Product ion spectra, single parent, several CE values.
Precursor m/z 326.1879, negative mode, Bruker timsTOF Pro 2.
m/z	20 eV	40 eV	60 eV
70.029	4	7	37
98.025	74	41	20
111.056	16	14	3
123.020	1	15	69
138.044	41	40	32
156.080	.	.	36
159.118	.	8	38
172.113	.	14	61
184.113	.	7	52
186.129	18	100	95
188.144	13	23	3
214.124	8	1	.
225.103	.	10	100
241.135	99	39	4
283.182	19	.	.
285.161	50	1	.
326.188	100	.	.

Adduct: [M-H]-
Main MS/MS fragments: 285.161 C17H21N2O2-, 188.144 C13H18N-, 186.129 C13H16N-, 184.113 C13H14N-, 172.113 C12H14N-, 159.118 C12H15-, 156.080 C6H10N3O2-, 138.044 C6H6N2O2-
MolecularFormula: C19H25N3O2
Structure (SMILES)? Cc1noc(C)c1NC(=O)N1CCc2ccc(C(C)(C)C)cc2C1
